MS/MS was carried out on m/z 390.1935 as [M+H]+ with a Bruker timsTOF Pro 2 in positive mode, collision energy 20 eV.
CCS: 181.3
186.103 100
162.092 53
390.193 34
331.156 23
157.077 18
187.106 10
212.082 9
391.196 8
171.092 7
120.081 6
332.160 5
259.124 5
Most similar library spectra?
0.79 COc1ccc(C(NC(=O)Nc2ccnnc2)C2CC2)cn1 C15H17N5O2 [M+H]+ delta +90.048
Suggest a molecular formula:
C22H23N5O2
Determine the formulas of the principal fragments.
331.156 C20H19N4O+, 186.103 C11H12N3+, 162.092 C10H12NO+
Which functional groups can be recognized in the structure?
amide; urea; benzene ring; pyrazole
Report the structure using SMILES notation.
CC(=O)NCc1ccc(CNC(=O)N2Cc3cnn(-c4ccccc4)c3C2)cc1
What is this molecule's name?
N-{[4-(acetamidomethyl)phenyl]methyl}-1-phenyl-1H,4H,5H,6H-pyrrolo[3,4-c]pyrazole-5-carboxamide
